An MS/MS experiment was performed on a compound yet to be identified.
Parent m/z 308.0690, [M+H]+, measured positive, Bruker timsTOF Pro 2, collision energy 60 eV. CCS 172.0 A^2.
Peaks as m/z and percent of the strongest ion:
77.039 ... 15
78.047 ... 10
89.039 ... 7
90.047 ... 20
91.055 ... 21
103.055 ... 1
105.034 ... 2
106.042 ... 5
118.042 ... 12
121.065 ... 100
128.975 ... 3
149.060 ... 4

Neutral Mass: 307.0611
Precursor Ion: C15H15ClNO4+
Fragments: 149.060 C9H9O2+, 128.975 C5H2ClO2+, 121.065 C8H9O+, 91.055 C7H7+, 90.047 C7H6+, 89.039 C7H5+, 78.047 C6H6+, 77.039 C6H5+
Diagnostic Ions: 91.055 = benzyl/tropylium, 77.039 = phenyl
Formula: C15H14ClNO4
Groups: ester, amide, methoxy, benzene ring, furan, aryl chloride
Smiles: COC(=O)c1ccc(CN(C)C(=O)c2ccc(Cl)o2)cc1
